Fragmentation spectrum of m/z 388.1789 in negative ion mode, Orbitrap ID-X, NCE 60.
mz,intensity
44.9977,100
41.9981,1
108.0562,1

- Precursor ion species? [M+HCOO]-
- What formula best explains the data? C18H22FN5O
- Precursor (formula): C19H23FN5O3-
- 2D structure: Cc1ccc(N2CCCC(NC(=O)NCc3cccc(F)c3)C2)nn1
- Title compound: 1-[(3-fluorophenyl)methyl]-3-[1-(6-methylpyridazin-3-yl)piperidin-3-yl]urea
